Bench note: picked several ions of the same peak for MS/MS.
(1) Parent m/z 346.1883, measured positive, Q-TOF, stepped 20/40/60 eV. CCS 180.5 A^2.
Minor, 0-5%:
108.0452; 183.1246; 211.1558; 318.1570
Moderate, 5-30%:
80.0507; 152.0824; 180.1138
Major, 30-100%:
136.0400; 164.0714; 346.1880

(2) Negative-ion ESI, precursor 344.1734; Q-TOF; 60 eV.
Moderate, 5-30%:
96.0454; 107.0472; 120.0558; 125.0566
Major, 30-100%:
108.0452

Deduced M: 345.1810 from 346.1883 as [M+H]+, 345.1807 from 344.1734 as [M-H]-.
Formula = C17H23N5O3
Fragments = from the [M-H]- precursor, 120.0558 C6H6N3-, 108.0452 C6H6NO-, 96.0454 C5H6NO-
Smiles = CCOc1nccc(C)c1C(=O)N(C)CC1OCCC1c1ncn[nH]1
